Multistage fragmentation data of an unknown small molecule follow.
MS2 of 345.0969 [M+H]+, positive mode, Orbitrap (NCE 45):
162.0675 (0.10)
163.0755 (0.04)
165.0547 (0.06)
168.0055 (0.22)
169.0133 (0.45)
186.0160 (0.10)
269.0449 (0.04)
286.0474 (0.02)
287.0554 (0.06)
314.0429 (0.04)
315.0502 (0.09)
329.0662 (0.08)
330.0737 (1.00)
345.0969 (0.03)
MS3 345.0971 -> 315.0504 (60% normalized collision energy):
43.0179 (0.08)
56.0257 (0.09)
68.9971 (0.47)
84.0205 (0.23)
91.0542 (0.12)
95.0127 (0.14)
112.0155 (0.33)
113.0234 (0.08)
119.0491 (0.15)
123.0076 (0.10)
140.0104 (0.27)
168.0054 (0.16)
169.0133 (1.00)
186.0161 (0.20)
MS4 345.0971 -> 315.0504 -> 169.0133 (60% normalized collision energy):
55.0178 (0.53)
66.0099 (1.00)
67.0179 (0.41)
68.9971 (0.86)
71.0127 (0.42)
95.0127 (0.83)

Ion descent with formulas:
C18H17O7+ -(C2H6)-> C16H11O7+
Which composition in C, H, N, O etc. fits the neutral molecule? C18H16O7. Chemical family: Flavonoids / O-methylated flavonoids. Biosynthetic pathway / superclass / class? Shikimates and Phenylpropanoids / Flavonoids. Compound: Eupatilin. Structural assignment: c1c(-c2ccc(OC)c(OC)c2)oc2cc(O)c(OC)c(O)c2c1=O. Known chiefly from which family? Asteraceae.
